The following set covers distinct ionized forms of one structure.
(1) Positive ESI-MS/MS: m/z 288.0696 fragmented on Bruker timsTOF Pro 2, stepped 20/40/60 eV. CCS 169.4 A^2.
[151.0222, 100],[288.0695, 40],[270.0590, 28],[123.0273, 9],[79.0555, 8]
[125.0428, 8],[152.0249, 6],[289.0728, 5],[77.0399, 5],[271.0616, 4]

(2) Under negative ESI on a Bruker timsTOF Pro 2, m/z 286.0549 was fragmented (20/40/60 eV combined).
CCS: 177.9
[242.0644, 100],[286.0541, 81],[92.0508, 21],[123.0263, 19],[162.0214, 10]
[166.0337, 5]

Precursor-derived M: 287.0623 from 288.0696 as [M+H]+, 287.0622 from 286.0549 as [M-H]-.
- Give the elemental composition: C15H13NO3S
- Assigned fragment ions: from the [M+H]+ precursor, 270.0590 C15H12NO2S+, 151.0222 C8H7OS+, 125.0428 C7H9S+, 123.0273 C7H7S+, 79.0555 C6H7+
- State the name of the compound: 3-{4H,5H,6H-cyclopenta[b]thiophene-2-amido}benzoic acid
- Predicted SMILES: C1CCc2sc(C(=O)Nc3cccc(C(=O)O)c3)cc21
